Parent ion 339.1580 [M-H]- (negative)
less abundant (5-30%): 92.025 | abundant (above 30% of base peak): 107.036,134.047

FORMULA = C17H20N6O2
FRAGMENTS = 134.047 C5H4N5-
SMILES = CC(C)Oc1cccc(NC(=O)C(C)n2cnc3c(N)ncnc32)c1
INSTRUMENT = Bruker timsTOF Pro 2
COLLISION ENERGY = 60 eV
CCS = 191.0
